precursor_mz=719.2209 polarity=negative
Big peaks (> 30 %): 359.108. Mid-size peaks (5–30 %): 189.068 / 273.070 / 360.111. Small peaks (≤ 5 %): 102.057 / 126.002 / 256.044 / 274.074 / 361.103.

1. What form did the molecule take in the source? [2M-H]-
2. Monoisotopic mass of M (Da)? 360.1144
3. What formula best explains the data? C18H20N2O4S
4. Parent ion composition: C36H39N4O8S2-
5. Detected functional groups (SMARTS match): carboxylic acid; amide; benzene ring; thiophene
6. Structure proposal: CC(CC(=O)O)NC(=O)C(Cc1ccccc1)NC(=O)c1cccs1
7. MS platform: Bruker timsTOF Pro 2
8. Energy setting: stepped 20/40/60 eV
9. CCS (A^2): 259.1
